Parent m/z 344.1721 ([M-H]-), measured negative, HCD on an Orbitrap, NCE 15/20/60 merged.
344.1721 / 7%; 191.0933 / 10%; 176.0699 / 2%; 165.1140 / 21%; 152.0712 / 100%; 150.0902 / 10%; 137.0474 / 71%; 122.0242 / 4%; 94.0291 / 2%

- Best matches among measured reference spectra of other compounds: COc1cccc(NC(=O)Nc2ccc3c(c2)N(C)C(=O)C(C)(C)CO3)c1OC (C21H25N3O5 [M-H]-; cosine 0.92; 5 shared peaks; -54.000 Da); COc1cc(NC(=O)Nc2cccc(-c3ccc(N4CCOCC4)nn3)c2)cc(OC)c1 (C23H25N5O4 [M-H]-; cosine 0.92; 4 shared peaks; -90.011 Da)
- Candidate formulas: C14H27ClF3N3O (-0.3 ppm), C17H23N5O3 (-2.1 ppm), C16H31Cl2F2N (-2.3 ppm), C14H29F2NO4S (+2.4 ppm), C9H25ClFN9O2 (-2.9 ppm); 20 CHNOPSFCl formulas within 5 ppm
- What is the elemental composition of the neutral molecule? C17H23N5O3
- Annotate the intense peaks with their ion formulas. 191.0933 C9H11N4O-, 165.1140 C8H13N4-, 152.0712 C8H10NO2-, 150.0902 C7H10N4-
- Putative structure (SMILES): COc1cc(NC(=O)Nc2c(C)nc(N(C)C)nc2C)cc(OC)c1
